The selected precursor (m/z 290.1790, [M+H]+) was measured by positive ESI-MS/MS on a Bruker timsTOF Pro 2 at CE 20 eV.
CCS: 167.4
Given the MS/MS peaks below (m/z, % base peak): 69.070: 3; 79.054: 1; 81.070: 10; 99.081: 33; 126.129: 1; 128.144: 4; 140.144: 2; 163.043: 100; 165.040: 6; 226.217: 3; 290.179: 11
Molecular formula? C14H27NO3S
Compound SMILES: CCC1CCCCCN1S(=O)(=O)CC1CCOCC1
Name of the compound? 2-ethyl-1-[(oxan-4-yl)methanesulfonyl]azepane
